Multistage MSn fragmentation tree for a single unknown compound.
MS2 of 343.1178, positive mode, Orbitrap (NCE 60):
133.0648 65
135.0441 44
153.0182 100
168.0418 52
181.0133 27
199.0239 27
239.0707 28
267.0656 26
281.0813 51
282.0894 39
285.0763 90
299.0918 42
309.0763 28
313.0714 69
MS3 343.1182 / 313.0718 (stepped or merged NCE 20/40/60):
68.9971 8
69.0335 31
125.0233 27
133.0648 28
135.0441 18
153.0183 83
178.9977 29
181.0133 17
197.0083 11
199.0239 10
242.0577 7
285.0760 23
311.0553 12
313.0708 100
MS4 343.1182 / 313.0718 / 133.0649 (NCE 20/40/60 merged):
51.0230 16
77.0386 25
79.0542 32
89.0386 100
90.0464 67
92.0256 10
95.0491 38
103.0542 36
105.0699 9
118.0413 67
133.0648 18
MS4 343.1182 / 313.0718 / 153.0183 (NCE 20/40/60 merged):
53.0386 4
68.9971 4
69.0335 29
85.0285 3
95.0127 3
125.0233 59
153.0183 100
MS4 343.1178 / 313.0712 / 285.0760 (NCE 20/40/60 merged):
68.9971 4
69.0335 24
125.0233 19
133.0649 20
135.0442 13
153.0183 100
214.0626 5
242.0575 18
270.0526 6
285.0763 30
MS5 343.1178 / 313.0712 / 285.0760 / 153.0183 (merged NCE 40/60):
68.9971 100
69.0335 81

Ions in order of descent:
C19H19O6+, minus C2H6 gives C17H13O6+, minus CO gives C16H13O5+
adduct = [M+H]+
formula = C19H18O6
class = Flavonoids / O-methylated flavonoids
np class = Shikimates and Phenylpropanoids / Flavonoids
smiles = COc1ccc(-c2cc(=O)c3c(OC)c(OC)c(OC)cc3o2)cc1
name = Scutellarein tetramethyl ether
reported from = Orthosiphon grandiflorus, Orthosiphon aristatus, Citrus reticulata and others
